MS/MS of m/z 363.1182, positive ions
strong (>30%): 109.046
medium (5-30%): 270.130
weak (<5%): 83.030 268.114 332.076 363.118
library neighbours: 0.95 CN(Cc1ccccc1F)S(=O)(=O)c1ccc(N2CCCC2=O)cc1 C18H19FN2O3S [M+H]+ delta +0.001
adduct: [M+H]+
formula: C18H19FN2O3S
groups: lactam, sulfonamide, benzene ring, aryl fluoride
smiles: CN(Cc1ccc(F)cc1)S(=O)(=O)c1ccc(N2CCCC2=O)cc1
instrument: Bruker timsTOF Pro 2
collision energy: stepped 20/40/60 eV
ccs: 184.5
